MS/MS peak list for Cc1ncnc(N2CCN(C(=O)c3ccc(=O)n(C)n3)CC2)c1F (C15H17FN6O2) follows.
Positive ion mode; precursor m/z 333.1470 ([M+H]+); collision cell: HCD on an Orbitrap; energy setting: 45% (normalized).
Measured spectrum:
MINOR (≤ 5 %)	53.0385 [C4H5+], 109.0394 [C5H5N2O+]
MODERATE (5–30 %)	95.0125, 109.0282, 154.0772 [C7H9FN3+], 155.0449, 180.0765 [C8H10N3O2+], 333.1465 [C15H18FN6O2+]
MAJOR (> 30 %)	137.0343 [C6H5N2O2+], 206.0923 [C10H12N3O2+]
